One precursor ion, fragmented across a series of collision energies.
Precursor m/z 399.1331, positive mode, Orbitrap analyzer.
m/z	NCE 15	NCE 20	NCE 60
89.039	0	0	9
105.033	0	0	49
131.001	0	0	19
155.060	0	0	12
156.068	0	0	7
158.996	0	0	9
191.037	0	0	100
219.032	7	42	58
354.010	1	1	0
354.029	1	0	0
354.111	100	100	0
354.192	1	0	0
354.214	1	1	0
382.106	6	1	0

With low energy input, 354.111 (C18H17ClN5O+) is the prominent product ion; with high energy input, 191.037 (C10H8ClN2+) is.
Fragmented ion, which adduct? [M+H]+
Give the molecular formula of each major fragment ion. 354.111 C18H17ClN5O+, 219.032 C11H8ClN2O+, 191.037 C10H8ClN2+, 155.060 C10H7N2+, 105.033 C7H5O+
What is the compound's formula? C19H19ClN6O2
Top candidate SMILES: Cn1ncc2c1CCN(C(=O)c1ccc(Cn3cc(Cl)cn3)cc1)C2C(N)=O
